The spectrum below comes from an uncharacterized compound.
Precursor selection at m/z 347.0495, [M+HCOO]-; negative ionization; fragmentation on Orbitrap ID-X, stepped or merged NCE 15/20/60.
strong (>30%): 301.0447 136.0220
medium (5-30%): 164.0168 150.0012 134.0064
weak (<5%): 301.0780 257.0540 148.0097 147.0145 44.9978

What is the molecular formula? C15H11FN2O2S
Which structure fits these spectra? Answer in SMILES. O=C(Cn1c(=O)sc2ccccc21)Nc1cccc(F)c1
